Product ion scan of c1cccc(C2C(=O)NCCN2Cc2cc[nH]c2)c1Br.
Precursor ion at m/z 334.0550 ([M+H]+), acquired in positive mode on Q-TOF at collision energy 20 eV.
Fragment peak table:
data = [(80.050, 999, "C5H6N+"), (227.017, 196, "C9H12BrN2+"), (255.013, 651, "C10H12BrN2O+"), (267.012, 37, "C11H12BrN2O+")]
Collision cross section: 162.1
